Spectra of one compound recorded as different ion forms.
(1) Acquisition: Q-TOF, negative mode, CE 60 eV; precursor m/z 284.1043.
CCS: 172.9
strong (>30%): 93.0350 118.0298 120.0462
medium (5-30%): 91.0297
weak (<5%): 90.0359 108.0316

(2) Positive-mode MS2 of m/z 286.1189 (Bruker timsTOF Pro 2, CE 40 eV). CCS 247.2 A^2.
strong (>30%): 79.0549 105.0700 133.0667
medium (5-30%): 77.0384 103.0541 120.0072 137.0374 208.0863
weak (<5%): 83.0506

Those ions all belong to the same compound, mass 285.1116 from 284.1043 as [M-H]-; 285.1116 from 286.1189 as [M+H]+.
FORMULA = C15H15N3O3
FRAGMENTS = from the [M+H]+ precursor, 133.0667 C9H9O+, 120.0072 C6H2NO2+, 105.0700 C8H9+, 79.0549 C6H7+, 77.0384 C6H5+
SMILES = c1(C(=O)NC2CCOc3ccccc32)c[nH]c(C(N)=O)c1
